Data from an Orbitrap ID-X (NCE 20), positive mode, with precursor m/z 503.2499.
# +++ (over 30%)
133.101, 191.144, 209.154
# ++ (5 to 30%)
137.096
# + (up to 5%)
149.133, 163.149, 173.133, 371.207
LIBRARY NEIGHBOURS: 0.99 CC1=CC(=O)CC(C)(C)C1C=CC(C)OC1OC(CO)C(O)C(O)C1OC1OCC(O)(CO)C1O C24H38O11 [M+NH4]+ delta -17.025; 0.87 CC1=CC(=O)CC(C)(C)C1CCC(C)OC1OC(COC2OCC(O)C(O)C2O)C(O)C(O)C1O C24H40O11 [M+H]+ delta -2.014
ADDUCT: [M+H]+
FORMULA: C24H38O11
NP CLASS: Terpenoids / Apocarotenoids / Megastigmanes
SMILES: CC1=CC(=O)CC(C)(C)C1C=CC(C)OC1OC(COC2OCC(O)C(O)C2O)C(O)C(O)C1O
NAME: Eriojaposide A
REPORTED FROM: Eriobotrya japonica
